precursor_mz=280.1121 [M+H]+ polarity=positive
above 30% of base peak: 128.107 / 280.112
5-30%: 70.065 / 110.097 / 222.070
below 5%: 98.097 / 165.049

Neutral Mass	279.1041
Formula	C13H17N3O2S
Fragments	222.070 C10H12N3OS+; 128.107 C7H14NO+; 70.065 C4H8N+
Smiles	CC1CN(CC(=O)Nc2sccc2C#N)C(C)CO1
Instrument	Bruker timsTOF Pro 2
Collision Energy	stepped 20/40/60 eV
Ccs	162.7
